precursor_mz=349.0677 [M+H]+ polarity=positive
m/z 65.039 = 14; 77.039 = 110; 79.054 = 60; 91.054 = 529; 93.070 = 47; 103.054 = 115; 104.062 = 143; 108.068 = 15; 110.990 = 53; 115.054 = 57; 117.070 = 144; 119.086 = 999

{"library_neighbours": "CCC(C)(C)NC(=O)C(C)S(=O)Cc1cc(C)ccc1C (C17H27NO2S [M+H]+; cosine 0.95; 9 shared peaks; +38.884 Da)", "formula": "C16H16N2O3S2", "precursor_ion": "C16H17N2O3S2+", "fragments": "119.086 C9H11+, 117.070 C9H9+, 91.054 C7H7+", "smiles": "Cc1cc(C)cc(CS(=O)(=O)Cc2noc(-c3ccsc3)n2)c1", "instrument": "Bruker timsTOF Pro 2", "collision_energy": "60 eV", "ccs": "169.3"}
